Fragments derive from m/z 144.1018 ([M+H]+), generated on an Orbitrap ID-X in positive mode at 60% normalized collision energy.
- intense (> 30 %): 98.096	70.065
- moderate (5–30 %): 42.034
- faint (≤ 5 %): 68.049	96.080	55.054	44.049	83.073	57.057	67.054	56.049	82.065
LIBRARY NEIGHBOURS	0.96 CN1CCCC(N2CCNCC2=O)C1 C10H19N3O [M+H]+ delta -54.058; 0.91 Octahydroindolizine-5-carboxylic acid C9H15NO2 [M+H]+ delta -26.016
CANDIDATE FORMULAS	C7H13NO2 (-0.7 ppm)
FORMULA	C7H13NO2
FRAGMENTS	98.096 C6H12N+; 96.080 C6H10N+; 70.065 C4H8N+; 68.049 C4H6N+; 55.054 C4H7+; 42.034 C2H4N+
RDBE	2
NP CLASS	Alkaloids; Ornithine alkaloids; Pyrrolidine alkaloids
GROUPS	carboxylic acid, tertiary amine, piperidine
NAME	1-Methylpiperidine-2-carboxylic acid
SMILES	CN1CCCCC1C(=O)O
